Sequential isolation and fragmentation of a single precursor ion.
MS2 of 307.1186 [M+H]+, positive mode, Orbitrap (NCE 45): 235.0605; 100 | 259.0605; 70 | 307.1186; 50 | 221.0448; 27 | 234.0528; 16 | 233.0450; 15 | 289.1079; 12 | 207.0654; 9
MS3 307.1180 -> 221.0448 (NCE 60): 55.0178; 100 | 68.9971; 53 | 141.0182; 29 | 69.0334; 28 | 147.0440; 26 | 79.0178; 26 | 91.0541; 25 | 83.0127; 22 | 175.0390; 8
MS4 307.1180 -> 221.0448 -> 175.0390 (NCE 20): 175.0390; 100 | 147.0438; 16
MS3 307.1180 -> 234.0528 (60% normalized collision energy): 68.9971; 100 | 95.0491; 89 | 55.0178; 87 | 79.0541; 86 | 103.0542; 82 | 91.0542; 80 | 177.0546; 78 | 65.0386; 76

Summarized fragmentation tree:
C16H19O6+ -(C5H10O)-> C11H9O5+ -(CH2O2)-> C10H7O3+
C16H19O6+ -(C4H9O)-> C12H10O5+
Formula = C16H18O6
Np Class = Polyketides / Chromanes / Chromones
Name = Cimifugin
Smiles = COc1c2c(cc3oc(CO)cc(=O)c13)OC(C(C)(C)O)C2
